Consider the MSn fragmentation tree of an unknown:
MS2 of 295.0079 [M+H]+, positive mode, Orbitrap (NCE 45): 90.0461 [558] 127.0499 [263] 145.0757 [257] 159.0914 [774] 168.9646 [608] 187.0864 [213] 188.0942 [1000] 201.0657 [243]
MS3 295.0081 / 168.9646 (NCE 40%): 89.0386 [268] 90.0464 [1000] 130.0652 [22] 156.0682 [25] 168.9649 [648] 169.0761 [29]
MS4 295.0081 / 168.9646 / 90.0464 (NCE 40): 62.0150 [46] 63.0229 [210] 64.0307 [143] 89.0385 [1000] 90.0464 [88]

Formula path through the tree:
C12H12BrN2O2+, minus C5H6N2O2 gives C7H6Br+, minus Br gives C7H6+
formula: C12H11BrN2O2
smiles: Cc1cc(Oc2nccn(C)c2=O)ccc1Br
